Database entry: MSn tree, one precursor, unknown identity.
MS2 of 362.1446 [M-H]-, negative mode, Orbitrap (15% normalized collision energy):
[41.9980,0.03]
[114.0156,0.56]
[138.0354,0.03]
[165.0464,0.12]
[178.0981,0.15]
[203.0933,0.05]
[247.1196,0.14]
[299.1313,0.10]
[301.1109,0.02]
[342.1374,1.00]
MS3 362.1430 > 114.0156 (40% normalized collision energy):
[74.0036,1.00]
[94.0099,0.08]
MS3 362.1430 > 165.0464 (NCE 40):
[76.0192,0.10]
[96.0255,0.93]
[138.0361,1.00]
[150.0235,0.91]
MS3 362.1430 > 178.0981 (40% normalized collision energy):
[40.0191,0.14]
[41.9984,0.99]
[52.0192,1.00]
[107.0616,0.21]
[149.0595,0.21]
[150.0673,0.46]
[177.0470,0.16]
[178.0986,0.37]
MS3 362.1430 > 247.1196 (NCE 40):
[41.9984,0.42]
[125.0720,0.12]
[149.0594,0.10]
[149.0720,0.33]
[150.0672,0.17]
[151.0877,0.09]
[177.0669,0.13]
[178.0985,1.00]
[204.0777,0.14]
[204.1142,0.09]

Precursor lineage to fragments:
C17H18F2N5O2- -(C12H16N4O2)-> C5H2F2N-
C17H18F2N5O2- -(C8H6F2N2O)-> C9H12N3O-
C17H18F2N5O2- -(C5H3F2N)-> C12H15N4O2-
formula	C17H19F2N5O2
smiles	CCn1nc2c(cc1=O)CN(C(=O)NC(C)c1c(F)cncc1F)CC2
